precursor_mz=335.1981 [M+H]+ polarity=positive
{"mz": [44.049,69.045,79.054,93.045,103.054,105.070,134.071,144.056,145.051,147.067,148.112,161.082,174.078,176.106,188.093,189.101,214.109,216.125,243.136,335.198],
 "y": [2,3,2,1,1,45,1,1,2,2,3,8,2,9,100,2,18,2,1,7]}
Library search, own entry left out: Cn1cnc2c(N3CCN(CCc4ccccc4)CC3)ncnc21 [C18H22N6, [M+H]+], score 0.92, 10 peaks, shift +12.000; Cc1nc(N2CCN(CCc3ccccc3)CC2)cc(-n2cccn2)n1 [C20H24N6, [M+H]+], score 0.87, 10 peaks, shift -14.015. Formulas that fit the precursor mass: C21H25F3 (0.0 ppm), C16H31O5P (-0.3 ppm), C19H22N6 (+0.7 ppm); 14 CHNOPSFCl formulas within 5 ppm. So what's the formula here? C19H22N6. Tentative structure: c1ccc(CCN2CCN(c3cc(-n4ccnc4)ncn3)CC2)cc1. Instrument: Orbitrap ID-X. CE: 45% (normalized).
